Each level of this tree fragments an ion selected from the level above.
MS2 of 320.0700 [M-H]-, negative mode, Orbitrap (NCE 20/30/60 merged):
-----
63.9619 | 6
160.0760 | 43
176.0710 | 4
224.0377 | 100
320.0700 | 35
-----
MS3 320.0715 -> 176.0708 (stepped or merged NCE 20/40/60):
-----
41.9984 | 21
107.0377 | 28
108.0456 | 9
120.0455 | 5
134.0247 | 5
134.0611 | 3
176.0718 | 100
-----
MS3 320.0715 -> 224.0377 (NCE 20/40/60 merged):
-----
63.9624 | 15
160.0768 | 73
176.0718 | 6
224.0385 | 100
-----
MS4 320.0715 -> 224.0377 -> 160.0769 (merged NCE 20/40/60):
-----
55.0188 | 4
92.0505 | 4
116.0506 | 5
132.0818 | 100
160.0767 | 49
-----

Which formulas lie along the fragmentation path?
C14H14N3O4S- -(C4H4N2O)-> C10H10NO3S- -(O2S)-> C10H10NO-
{"formula": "C14H15N3O4S", "smiles": "c1c(NS(=O)(=O)c2ccc(N3CCCC3=O)cc2)noc1C"}
